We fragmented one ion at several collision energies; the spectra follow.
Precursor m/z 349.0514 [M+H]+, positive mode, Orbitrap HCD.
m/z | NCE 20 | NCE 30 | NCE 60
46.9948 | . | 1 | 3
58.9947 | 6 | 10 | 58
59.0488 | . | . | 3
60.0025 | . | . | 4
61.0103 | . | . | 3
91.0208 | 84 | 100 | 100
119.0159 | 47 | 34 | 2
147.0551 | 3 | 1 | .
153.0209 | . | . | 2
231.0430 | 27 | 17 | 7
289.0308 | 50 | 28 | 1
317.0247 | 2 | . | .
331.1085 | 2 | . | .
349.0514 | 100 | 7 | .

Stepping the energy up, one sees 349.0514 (C15H14ClN4O2S+) lose its lead to 91.0208 (C3H7OS+).
FRAGMENTS	289.0308 C13H10ClN4S+, 231.0430 C11H8ClN4+, 119.0159 C4H7O2S+, 91.0208 C3H7OS+, 58.9947 C2H3S+
FORMULA	C15H13ClN4O2S
SMILES	COC(=O)C(C)Sc1ccc2nnc(-c3ccc(Cl)cc3)n2n1
